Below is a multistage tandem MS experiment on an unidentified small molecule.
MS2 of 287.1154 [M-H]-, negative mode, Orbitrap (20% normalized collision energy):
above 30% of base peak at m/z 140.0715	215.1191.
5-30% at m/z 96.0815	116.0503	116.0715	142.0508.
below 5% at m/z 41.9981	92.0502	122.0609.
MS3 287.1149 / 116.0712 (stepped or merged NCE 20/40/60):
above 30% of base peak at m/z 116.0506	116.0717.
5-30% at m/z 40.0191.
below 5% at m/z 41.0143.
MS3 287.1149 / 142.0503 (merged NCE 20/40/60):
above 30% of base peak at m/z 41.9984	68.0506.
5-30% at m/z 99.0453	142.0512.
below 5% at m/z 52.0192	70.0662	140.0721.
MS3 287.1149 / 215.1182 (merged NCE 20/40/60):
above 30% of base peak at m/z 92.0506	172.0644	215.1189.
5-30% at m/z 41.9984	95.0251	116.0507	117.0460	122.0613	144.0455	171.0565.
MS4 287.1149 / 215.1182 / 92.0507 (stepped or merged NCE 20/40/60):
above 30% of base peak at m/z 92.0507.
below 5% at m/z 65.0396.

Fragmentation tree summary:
C14H15N4O3-, minus C9H5N3O gives C5H10NO2-
C14H15N4O3-, minus C8H7N3 gives C6H8NO3-
Formula: C14H16N4O3
Smiles: CC(C)C(NC(=O)c1cn(-c2ccccc2)nn1)C(=O)O
